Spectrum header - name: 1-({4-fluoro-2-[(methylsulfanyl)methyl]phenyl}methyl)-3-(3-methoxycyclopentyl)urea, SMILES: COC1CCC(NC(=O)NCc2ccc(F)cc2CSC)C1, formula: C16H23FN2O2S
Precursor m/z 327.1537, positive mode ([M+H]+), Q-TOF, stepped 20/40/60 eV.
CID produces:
peak_list <- data.frame(mass = c(67.0552, 77.0397, 84.0817, 103.0547, 116.1076, 123.0612, 169.0489, 186.0754, 327.1542),
  RelativeIntensity = c(3, 4, 4, 7, 18, 100, 80, 12, 5),
  ann = c("C5H7+", NA, "C5H10N+", "C8H7+", "C6H14NO+", "C8H8F+", "C9H10FS+", "C9H13FNS+", "C16H24FN2O2S+"))
